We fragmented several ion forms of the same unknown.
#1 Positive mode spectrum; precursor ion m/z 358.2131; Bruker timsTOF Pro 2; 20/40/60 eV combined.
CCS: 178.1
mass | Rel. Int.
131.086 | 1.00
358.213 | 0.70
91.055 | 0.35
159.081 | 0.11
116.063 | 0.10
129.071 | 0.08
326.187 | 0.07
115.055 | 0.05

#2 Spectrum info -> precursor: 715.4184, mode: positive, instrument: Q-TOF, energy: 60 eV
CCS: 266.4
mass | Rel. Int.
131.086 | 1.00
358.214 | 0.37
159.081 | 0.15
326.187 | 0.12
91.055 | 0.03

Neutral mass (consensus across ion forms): 357.2058 from 358.2131 as [M+H]+, 357.2056 from 715.4184 as [2M+H]+
1. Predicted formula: C20H27N3O3
2. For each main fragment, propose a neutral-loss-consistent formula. from the [M+H]+ precursor, 159.081 C11H11O+; 131.086 C10H11+; 129.071 C10H9+; 116.063 C9H8+; 91.055 C7H7+
3. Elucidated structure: COCCN1C(=O)NC2CN(C(=O)C3(c4ccccc4C)CC3)CCC21
